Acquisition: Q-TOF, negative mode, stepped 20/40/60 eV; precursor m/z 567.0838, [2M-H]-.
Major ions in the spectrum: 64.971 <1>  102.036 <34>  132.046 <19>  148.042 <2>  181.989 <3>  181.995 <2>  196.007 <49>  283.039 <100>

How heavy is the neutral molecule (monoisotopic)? 284.0467
Give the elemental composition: C11H12N2O5S
Key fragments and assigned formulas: 283.039 C11H11N2O5S-, 196.007 C8H6NO3S-, 102.036 C7H4N-
Deduced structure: COc1cc(C#N)ccc1S(=O)(=O)N(C)CC(=O)O
